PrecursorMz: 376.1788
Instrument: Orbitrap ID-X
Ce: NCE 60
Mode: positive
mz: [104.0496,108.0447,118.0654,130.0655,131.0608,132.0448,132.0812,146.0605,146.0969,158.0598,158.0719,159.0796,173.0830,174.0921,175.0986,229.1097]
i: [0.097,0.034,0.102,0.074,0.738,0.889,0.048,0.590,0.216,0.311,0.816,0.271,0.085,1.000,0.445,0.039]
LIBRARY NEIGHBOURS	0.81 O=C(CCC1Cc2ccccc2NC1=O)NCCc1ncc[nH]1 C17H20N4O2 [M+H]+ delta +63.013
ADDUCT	[M+H]+
FORMULA	C21H21N5O2
FRAGMENTS	175.0986 C9H11N4+, 174.0921 C11H12NO+, 158.0719 C9H8N3+, 158.0598 C10H8NO+, 146.0969 C10H12N+, 146.0605 C9H8NO+, 132.0448 C8H6NO+, 131.0608 C8H7N2+
SMILES	O=C1Nc2ccccc2CC1CCC(=O)NCc1ccc(-n2ccnc2)nc1
